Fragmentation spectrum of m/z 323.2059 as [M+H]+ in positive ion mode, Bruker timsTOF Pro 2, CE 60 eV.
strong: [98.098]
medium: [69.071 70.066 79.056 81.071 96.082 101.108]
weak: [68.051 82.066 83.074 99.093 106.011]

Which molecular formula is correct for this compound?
C14H25F3N4O
SMILES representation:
CC1CN(C(=O)NCC(F)(F)F)CCC1N1CCN(C)CC1
